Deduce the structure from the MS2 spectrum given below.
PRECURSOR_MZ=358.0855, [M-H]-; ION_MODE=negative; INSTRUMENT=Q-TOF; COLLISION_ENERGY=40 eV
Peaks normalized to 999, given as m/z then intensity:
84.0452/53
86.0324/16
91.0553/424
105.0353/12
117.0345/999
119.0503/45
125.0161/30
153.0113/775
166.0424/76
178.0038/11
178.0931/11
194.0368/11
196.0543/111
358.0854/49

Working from [M-H]-: M = 358.0855 + 1.0073 = 359.0928 Da.
Of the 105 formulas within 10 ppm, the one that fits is C19H18ClNO4 (+0.9 ppm, RDBE 11).
Main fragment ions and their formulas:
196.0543 C10H11ClNO-, loss of C9H6O3
166.0424 C9H9ClN-, loss of C10H8O4
153.0113 C8H6ClO-, loss of C11H11NO3
117.0345 C8H5O-, loss of C11H12ClNO3
91.0553 C7H7-, loss of C12H10ClNO4
Final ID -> O=C(O)c1ccc(CC(=O)N2CCOC(c3ccccc3Cl)C2)cc1 | C19H18ClNO4
